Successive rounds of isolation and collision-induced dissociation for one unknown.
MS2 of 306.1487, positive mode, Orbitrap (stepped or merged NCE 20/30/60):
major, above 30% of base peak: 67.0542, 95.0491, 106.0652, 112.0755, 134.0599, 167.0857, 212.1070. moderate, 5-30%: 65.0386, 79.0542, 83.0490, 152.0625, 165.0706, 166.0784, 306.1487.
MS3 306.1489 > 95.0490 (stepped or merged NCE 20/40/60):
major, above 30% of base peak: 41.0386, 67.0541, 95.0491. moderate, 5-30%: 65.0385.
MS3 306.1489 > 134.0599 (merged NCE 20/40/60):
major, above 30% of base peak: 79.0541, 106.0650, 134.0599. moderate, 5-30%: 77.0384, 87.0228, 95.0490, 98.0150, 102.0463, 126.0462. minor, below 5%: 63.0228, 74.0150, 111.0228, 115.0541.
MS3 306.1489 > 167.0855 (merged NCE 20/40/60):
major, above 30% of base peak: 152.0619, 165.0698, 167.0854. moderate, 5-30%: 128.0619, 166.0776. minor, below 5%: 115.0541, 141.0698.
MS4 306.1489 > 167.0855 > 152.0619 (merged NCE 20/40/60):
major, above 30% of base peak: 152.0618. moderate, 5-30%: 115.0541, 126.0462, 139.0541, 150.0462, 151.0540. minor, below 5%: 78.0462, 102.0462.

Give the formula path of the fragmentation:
C20H20NO2+ -(C14H13NO)-> C6H7O+
C20H20NO2+ -(C12H12O)-> C8H8NO+
C20H20NO2+ -(C7H9NO2)-> C13H11+ -(CH3)-> C12H8+
{"adduct": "[M+H]+", "formula": "C20H19NO2", "smiles": "O=C(NCCc1ccoc1)C(c1ccccc1)c1ccccc1"}
